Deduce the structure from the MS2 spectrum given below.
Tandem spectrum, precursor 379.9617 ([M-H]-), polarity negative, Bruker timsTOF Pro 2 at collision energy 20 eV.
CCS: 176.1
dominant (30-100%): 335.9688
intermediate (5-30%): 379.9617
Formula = C12H13BrFNO5S
Smiles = Cc1cc(F)c(Br)cc1S(=O)(=O)N1CCOC(C(=O)O)C1
